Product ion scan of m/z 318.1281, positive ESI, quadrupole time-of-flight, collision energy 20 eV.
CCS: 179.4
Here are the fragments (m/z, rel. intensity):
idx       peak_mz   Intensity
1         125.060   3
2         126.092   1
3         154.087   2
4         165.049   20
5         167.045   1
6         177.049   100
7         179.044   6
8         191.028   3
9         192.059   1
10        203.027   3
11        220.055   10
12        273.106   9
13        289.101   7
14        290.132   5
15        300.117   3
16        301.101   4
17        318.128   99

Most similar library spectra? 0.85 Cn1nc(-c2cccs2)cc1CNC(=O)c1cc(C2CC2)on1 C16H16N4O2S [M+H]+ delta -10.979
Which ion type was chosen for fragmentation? [M+H]+
Elemental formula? C16H19N3O2S
Fragment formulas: 220.055 C10H10N3OS+; 177.049 C9H9N2S+; 165.049 C8H9N2S+
Unsaturation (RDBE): 9
Any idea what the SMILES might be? Cc1ccc2nc(NC(=O)C3NCC34CCOCC4)sc2c1
